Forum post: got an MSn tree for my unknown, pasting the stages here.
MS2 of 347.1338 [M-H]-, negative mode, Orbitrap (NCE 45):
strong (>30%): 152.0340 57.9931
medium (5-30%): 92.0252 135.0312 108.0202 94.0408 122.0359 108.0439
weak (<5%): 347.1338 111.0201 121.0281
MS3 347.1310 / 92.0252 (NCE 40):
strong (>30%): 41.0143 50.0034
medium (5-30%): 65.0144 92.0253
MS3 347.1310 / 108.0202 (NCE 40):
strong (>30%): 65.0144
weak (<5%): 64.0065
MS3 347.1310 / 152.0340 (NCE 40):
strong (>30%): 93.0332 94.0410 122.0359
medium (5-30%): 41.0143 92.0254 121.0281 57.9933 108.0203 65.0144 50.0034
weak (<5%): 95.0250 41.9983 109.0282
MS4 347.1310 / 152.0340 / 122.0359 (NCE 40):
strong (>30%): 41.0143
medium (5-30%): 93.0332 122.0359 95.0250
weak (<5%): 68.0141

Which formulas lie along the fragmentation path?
C17H17F2N4O2-, minus C13H15F2NO2 gives C4H2N3-
C17H17F2N4O2-, minus C13H15F2NO gives C4H2N3O-
C17H17F2N4O2-, minus C12H13F2 gives C5H4N4O2-, minus NO gives C5H4N3O-
FORMULA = C17H18F2N4O2
CLASS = Diazines / Pyrimidines and pyrimidine derivatives
SMILES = O=C(NO)c1cnc(NC2(c3ccccc3)CCC(F)(F)CC2)nc1
